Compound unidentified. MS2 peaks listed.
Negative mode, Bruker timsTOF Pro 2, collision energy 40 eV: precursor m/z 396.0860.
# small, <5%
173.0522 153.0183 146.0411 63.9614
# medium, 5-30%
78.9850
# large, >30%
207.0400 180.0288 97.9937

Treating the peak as [M-H]- leaves a neutral of 396.0860 + 1.0073 = 397.0933 Da.
Elemental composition C17H20FN3O3S2 (+0.7 ppm, RDBE 9), picked from 176 formulas within 10 ppm.
With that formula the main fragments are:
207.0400 C10H8FN2S-, loss of C7H11NO3S
78.9850 CH3O2S-, loss of C16H16FN3OS
Pieces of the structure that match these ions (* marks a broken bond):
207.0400 *Nc1ncc(Cc2ccc(F)cc2)s1
78.9850 *S(C)(=O)=O
What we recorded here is (2R)-N-{5-[(4-fluorophenyl)methyl]-1,3-thiazol-2-yl}-2-(methanesulfonylmethyl)pyrrolidine-1-carboxamide, with formula C17H20FN3O3S2 and SMILES s1c(Cc2ccc(F)cc2)cnc1NC(=O)N1CCCC1CS(C)(=O)=O.
